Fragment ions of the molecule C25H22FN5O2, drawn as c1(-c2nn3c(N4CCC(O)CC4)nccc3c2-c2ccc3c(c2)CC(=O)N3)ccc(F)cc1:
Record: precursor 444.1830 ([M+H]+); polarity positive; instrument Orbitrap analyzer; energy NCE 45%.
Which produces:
dominant, > 30 %: 372.1247 398.1406 426.1718. intermediate, 5–30 %: 57.0696 135.0913 251.0923 277.1080 305.1395 444.1824. minor, ≤ 5 %: 67.0539 323.1498 343.0986 345.1138 359.1181 360.1240 361.1081.
